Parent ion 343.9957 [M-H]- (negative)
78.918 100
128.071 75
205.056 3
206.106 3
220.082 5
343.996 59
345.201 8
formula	C13H16BrNO3S
precursor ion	C13H15BrNO3S-
smiles	CC(C(=O)N1CCC(C)(C(=O)O)C1)c1ccc(Br)s1
name	1-[2-(5-bromothiophen-2-yl)propanoyl]-3-methylpyrrolidine-3-carboxylic acid
instrument	Bruker timsTOF Pro 2
collision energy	stepped 20/40/60 eV
ccs	176.1
